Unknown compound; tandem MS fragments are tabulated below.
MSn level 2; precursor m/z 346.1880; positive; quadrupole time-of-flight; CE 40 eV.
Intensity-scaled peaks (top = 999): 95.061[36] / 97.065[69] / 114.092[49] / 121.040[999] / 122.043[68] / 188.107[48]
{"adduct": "[M+H]+", "formula": "C17H23N5O3", "smiles": "CC(C)c1noc(C(NC(=O)Nc2cccnc2)C2CCOCC2)n1", "name": "1-[(oxan-4-yl)[3-(propan-2-yl)-1,2,4-oxadiazol-5-yl]methyl]-3-(pyridin-3-yl)urea"}
